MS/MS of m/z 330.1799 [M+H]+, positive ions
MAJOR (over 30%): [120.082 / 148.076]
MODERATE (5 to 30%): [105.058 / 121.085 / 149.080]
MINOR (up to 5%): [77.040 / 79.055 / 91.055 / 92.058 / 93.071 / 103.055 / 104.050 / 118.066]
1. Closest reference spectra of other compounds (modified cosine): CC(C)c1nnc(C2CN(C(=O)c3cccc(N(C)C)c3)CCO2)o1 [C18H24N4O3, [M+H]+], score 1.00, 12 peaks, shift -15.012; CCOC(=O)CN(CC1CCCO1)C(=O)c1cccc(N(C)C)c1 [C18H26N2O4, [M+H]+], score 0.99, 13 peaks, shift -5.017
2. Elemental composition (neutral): C16H22F3N3O
3. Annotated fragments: 148.076 C9H10NO+
4. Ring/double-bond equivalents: 6
5. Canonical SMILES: CN(C)c1cccc(C(=O)NCC2CCN(CC(F)(F)F)C2)c1
6. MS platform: Bruker timsTOF Pro 2
7. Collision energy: 40 eV
8. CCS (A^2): 174.4
